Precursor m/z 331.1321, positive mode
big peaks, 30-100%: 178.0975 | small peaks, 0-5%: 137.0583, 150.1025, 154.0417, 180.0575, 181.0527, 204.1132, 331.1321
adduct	[M+H]+
formula	C17H19ClN4O
precursor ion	C17H20ClN4O+
fragments	178.0975 C9H12N3O+
smiles	O=c1c(N2CCN(c3ccccc3Cl)CC2)nccn1C1CC1
instrument	Orbitrap ID-X
collision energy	NCE 30
